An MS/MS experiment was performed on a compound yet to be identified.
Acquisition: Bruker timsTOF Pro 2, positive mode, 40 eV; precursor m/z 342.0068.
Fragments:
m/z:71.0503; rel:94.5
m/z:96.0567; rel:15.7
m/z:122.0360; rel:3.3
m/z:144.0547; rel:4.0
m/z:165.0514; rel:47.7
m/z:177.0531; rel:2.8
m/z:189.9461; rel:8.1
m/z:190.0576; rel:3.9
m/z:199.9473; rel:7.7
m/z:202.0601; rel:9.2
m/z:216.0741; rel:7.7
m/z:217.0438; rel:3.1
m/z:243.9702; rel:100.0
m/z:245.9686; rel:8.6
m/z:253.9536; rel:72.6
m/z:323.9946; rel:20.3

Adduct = [M+H]+
Neutral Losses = H2O (water) to 323.9946, C4H8O2 (C4H8O2) to 253.9536
Formula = C10H11BrF3N3O2
Groups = amide, pyrazole, trifluoromethyl, aryl bromide
Smiles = O=C(Nc1nn(CC(F)(F)F)cc1Br)C1CCCO1
